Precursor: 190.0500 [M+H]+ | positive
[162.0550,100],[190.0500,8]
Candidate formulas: C10H7NO3 (+0.7 ppm), C8H9F2NS (+1.8 ppm), C5H10F3NOS (-4.2 ppm). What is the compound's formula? C10H7NO3. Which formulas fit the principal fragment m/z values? 162.0550 C9H8NO2+. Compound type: Quinoline carboxylic acids. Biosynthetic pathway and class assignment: Alkaloids; Anthranilic acid alkaloids. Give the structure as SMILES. O=C(O)c1cc(=O)c2ccccc2[nH]1. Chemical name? kynurenic acid. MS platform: Orbitrap ID-X. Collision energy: NCE 30%.
